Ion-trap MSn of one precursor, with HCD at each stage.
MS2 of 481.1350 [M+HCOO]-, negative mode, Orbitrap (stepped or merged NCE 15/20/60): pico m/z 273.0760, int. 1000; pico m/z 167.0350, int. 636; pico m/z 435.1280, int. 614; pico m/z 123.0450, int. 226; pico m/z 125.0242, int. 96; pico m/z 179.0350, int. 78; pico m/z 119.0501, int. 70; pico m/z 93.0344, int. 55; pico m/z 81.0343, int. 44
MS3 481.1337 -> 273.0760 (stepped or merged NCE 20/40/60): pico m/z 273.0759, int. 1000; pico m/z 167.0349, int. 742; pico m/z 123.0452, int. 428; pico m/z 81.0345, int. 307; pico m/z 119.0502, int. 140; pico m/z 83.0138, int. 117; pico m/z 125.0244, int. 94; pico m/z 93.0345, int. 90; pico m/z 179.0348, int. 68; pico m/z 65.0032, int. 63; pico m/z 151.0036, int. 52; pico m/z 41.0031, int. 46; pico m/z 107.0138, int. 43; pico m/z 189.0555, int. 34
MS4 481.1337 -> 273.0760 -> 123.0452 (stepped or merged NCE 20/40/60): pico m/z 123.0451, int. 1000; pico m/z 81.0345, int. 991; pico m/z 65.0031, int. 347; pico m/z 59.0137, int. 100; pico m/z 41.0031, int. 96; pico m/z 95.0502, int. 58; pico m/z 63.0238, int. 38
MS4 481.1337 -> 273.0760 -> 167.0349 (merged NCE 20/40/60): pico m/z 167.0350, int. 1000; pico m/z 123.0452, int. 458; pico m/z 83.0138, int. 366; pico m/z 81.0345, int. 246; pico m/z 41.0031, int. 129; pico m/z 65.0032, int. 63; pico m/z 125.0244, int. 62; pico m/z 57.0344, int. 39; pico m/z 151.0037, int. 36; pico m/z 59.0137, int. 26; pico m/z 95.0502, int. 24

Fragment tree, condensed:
C22H25O12- -(C7H12O7)-> C15H13O5- -(C8H6O3)-> C7H7O2-
C22H25O12- -(C7H12O7)-> C15H13O5- -(C7H6O)-> C8H7O4-
Neutral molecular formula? C21H24O10
What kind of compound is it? Phenylpropanoids and polyketides > Flavonoids > Flavonoid glycosides
What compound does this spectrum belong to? Phlorizin
Any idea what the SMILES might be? O=C(CCc1ccc(O)cc1)c1c(O)cc(O)cc1OC1OC(CO)C(O)C(O)C1O
